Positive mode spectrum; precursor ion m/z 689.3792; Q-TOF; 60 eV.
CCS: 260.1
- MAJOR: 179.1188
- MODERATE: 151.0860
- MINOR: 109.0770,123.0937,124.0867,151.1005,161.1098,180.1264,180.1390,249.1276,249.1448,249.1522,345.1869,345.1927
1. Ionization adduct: [2M+H]+
2. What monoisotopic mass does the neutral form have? 344.1848
3. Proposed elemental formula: C18H24N4O3
4. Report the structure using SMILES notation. CCn1cc(C2OCCCC2NC(=O)c2noc3c2CCCC3)cn1
